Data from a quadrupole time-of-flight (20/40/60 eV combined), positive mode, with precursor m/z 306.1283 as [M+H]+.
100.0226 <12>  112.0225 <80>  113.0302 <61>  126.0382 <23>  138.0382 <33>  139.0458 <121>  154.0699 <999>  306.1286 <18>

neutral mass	305.1198
candidate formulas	C23H15N (+1.9 ppm), C12H18ClF2N5 (-2.8 ppm), C15H19N3O2S (+4.0 ppm), C12H15N7O3 (-8.6 ppm); 42 CHNOPSFCl formulas within 10 ppm
formula	C15H19N3O2S
fragments	154.0699 C8H12NS+, 139.0458 C7H9NS+, 138.0382 C7H8NS+
rdbe	8
groups	amide; thiazole
smiles	CCC(C)(NC(=O)c1cc(C2CC2)on1)c1nc(C)cs1
